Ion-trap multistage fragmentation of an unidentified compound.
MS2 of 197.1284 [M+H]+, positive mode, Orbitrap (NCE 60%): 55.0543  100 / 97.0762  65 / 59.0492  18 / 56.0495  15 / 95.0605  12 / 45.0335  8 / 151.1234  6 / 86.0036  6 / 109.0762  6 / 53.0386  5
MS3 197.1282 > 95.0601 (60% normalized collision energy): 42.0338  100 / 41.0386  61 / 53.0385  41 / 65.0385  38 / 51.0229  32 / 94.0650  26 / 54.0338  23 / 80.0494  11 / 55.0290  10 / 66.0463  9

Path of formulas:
C10H17N2O2+ -(C5H10O2)-> C5H7N2+
{"formula": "C10H16N2O2", "smiles": "Cc1cc(C)n(C(C(=O)O)C(C)C)n1"}
